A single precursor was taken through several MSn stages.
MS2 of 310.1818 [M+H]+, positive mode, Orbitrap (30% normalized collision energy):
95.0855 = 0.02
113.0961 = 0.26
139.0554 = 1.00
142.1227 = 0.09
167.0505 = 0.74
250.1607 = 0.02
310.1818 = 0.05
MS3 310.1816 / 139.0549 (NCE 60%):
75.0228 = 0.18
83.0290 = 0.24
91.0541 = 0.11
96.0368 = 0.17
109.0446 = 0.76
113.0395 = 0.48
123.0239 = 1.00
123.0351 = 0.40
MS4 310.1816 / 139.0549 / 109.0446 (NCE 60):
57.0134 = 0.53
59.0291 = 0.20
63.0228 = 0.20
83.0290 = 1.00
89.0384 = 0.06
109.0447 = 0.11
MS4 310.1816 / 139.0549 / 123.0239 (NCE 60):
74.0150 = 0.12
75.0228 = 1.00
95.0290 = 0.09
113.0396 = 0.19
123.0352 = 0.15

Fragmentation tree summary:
C17H25FNO3+, minus C9H17NO2 gives C8H8FO+, minus CH2O gives C7H6F+
C17H25FNO3+, minus C9H17NO2 gives C8H8FO+, minus CH4 gives C7H4FO+
1. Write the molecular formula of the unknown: C17H24FNO3
2. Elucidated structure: COC(=O)C(c1ccc(F)cc1)N(C)CCC1CCOCC1
